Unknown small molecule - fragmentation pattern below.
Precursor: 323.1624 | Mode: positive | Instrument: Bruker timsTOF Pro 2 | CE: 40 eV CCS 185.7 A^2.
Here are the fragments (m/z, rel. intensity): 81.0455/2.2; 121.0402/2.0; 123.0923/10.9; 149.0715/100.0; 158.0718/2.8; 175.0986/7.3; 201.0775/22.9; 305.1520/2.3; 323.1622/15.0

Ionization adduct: [M+H]+. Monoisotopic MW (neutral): 322.1542. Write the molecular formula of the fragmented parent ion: C17H19N6O+. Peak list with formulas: 201.0775 C10H9N4O+, 175.0986 C9H11N4+, 149.0715 C8H9N2O+, 123.0923 C7H11N2+. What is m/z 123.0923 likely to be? C7H11N2+. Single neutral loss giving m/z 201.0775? C7H10N2. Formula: C17H18N6O. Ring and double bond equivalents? 12. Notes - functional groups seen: amide, benzene ring, pyrazole. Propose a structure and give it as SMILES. c1(C(=O)Nc2cccc(-c3nncn3C)c2)cnn2c1CCCC2.
